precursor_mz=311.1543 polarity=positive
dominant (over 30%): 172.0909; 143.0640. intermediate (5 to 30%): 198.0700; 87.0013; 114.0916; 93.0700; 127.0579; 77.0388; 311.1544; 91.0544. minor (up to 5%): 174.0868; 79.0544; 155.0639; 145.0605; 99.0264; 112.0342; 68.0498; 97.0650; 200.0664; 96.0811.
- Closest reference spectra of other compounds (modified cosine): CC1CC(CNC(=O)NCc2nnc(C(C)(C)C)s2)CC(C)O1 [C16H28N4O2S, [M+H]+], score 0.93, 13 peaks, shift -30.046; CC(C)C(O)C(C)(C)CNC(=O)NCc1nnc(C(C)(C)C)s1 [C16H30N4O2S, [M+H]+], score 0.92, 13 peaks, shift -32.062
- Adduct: [M+H]+
- Which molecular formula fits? C14H22N4O2S
- Precursor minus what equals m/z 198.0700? C6H11NO
- Which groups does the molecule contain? urea
- SMILES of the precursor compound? CC(C)(C)c1nnc(CNC(=O)NC2CC3CCC2O3)s1
- Proper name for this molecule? 3-[(5-tert-butyl-1,3,4-thiadiazol-2-yl)methyl]-1-{7-oxabicyclo[2.2.1]heptan-2-yl}urea
- Instrument: Bruker timsTOF Pro 2
- CE: stepped 20/40/60 eV
- Collision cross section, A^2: 176.6
